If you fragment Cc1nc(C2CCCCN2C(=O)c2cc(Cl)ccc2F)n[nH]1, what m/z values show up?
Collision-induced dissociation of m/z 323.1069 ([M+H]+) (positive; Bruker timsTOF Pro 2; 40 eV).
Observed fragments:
{96.0565, 0.02};{122.0723, 0.04};{128.9912, 0.08} C6H3ClF+
{135.0795, 0.02};{138.1037, 0.03};{150.1037, 0.25}
{156.9860, 1.00} C7H3ClFO+
Ion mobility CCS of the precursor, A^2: 174.4
